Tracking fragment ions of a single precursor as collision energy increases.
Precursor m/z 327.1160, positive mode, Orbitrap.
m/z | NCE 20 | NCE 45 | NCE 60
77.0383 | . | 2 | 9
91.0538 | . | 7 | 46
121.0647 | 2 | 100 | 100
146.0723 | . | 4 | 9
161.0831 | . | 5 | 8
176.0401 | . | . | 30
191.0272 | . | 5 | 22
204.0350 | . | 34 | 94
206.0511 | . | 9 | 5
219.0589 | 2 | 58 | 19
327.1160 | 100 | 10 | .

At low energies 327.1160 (C18H19N2O2S+) dominates the spectrum; 121.0647 (C8H9O+) does so at high energies.
ADDUCT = [M+H]+
FRAGMENTS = 219.0589 C11H11N2OS+; 204.0350 C10H8N2OS+; 191.0272 C9H7N2OS+; 176.0401 C9H8N2S+; 121.0647 C8H9O+; 91.0538 C7H7+
FORMULA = C18H18N2O2S
SMILES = N(c1ccc(OC)cc1)c1nc(Cc2cccc(OC)c2)cs1
